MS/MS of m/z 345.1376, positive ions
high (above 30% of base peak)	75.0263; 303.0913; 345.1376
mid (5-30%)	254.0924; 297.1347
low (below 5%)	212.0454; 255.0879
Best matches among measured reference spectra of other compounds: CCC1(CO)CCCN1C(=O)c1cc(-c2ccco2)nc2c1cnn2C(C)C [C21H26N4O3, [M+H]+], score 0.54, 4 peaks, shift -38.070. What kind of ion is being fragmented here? [M+H]+. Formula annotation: C17H20N4O2S. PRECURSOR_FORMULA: C17H21N4O2S+. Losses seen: C3H6 (propene) to 303.0913, CH4S (methanethiol) to 297.1347. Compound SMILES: c1(-c2ccco2)cc(C(=O)NCCSC)c2cnn(C(C)C)c2n1. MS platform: Orbitrap ID-X. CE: 20% (normalized).
